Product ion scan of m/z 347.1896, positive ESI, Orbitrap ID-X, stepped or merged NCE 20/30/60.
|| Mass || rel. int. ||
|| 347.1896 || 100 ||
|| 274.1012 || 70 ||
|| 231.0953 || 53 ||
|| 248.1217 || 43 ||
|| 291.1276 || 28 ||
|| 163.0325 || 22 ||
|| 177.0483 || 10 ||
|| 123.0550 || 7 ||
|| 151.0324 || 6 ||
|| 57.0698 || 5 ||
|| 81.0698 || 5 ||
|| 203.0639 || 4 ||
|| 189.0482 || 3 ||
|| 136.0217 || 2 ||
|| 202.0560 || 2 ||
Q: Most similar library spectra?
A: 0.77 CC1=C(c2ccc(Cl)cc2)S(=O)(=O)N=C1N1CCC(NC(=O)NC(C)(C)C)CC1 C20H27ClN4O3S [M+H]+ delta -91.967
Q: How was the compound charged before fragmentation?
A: [M+H]+
Q: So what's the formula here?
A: C18H26N4OS
Q: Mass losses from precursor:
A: C4H8 (butene) to 291.1276
Q: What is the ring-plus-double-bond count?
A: 8
Q: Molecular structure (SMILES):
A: O=C(NCC1CCN(c2nc3ccccc3s2)CC1)NC(C)(C)C
